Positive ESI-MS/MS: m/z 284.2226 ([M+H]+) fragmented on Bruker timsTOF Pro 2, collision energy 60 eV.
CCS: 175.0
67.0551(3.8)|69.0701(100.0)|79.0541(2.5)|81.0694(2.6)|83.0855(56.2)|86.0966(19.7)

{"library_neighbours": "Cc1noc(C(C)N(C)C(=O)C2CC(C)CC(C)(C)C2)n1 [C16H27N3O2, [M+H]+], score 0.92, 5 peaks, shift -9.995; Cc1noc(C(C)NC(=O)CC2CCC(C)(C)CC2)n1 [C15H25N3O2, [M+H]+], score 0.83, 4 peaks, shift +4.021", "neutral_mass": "283.2147", "formula": "C16H29NO3", "precursor_ion": "C16H30NO3+", "groups": "carboxylic acid, amide", "name": "(2R)-4-methyl-2-{[(1r,4r)-4-(propan-2-yl)cyclohexyl]formamido}pentanoic acid", "smiles": "CC(C)CC(NC(=O)C1CCC(C(C)C)CC1)C(=O)O"}
